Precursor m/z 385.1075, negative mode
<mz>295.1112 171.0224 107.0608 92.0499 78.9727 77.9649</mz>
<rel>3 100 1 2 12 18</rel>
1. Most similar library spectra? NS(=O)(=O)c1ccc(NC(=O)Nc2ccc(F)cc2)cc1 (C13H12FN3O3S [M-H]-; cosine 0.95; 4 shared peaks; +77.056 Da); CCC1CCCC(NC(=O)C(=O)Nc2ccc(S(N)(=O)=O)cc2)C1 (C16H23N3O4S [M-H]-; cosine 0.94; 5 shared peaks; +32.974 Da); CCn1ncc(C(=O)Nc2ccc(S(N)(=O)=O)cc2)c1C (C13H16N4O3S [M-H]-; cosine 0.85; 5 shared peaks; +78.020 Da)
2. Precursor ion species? [M+HCOO]-
3. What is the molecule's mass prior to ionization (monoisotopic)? 340.1093
4. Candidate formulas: C15H20N2O5S (0.0 ppm), C9H19F3N2O8 (-0.2 ppm), C18H17ClN4O (+0.6 ppm), C18H25ClS2 (+2.0 ppm); 42 CHNOPSFCl formulas within 5 ppm
5. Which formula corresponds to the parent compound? C15H20N2O5S
6. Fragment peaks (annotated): 78.9727 HNO2S-, 77.9649 NO2S-
7. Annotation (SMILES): S(N)(=O)(=O)c1ccc(NC(=O)CCC2CC(C)(C)OC2=O)cc1
8. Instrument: Orbitrap ID-X
9. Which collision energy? NCE 60
